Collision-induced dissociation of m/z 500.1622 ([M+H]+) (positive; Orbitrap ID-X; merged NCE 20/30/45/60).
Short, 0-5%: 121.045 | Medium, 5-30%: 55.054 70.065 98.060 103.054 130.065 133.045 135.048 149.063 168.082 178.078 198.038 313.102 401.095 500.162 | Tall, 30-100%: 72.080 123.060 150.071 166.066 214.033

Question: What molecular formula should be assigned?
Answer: C23H25F4N3O3S
Question: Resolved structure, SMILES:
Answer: O=C(C(Cc1cccc(C(F)(F)F)c1)NS(=O)(=O)c1cc(F)c2c(c1)CCNC2)N1CCCC1
Question: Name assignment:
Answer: PFI-2
